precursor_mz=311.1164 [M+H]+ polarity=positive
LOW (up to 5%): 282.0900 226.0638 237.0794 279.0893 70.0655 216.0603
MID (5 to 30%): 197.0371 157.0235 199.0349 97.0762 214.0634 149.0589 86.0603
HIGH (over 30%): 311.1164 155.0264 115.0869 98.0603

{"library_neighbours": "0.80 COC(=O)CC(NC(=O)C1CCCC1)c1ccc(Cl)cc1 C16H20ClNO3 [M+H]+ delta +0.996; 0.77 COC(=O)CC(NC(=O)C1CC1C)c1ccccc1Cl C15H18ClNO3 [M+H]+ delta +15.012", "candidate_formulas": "C15H19ClN2O3 (+2.3 ppm), C9H19F4N2O3P (+7.0 ppm), C18H15FN2O2 (-8.5 ppm), C10H17ClF2N6O (-9.4 ppm); 45 CHNOPSFCl formulas within 10 ppm", "formula": "C15H19ClN2O3", "precursor_ion": "C15H20ClN2O3+", "smiles": "COC(=O)CC(NC(=O)C1CCNC1)c1ccc(Cl)cc1", "instrument": "Bruker timsTOF Pro 2", "collision_energy": "20 eV", "ccs": "178.4"}
